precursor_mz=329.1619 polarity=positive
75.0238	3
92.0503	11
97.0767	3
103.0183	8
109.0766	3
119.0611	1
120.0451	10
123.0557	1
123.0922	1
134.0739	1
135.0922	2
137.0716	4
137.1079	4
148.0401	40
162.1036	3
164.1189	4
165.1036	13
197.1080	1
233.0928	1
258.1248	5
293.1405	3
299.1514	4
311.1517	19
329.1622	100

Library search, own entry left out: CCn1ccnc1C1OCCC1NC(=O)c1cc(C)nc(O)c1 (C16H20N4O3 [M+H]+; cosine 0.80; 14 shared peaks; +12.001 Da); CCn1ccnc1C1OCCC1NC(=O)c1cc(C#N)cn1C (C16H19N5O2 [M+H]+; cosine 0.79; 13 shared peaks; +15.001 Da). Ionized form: [M+H]+. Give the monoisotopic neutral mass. 328.1535. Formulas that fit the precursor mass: C10H20N10OS (+1.2 ppm), C17H20N4O3 (+3.3 ppm), C13H25FO8 (+3.9 ppm); 43 CHNOPSFCl formulas within 10 ppm. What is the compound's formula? C17H20N4O3. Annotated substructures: amide; benzene ring; imidazole. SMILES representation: CCn1ccnc1C1OCCC1NC(=O)c1cccc(C(N)=O)c1. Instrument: Bruker timsTOF Pro 2. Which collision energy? stepped 20/40/60 eV. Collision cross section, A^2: 181.9.
